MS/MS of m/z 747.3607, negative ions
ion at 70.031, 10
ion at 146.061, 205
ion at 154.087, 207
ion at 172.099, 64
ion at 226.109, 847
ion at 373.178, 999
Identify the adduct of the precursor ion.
[2M-H]-
Which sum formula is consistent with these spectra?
C20H26N2O5
Main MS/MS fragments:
373.178 C20H25N2O5-, 226.109 C11H16NO4-, 172.099 C8H14NO3-, 154.087 C8H12NO2-, 146.061 C9H8NO-
Identify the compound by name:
3-[3-(2-oxo-1,2,3,4-tetrahydroquinolin-1-yl)-N-[(oxolan-2-yl)methyl]propanamido]propanoic acid
Give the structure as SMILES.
O=C(CCN1C(=O)CCc2ccccc21)N(CCC(=O)O)CC1CCCO1
Which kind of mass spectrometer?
Bruker timsTOF Pro 2
Collision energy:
20/40/60 eV combined
CCS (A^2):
265.6
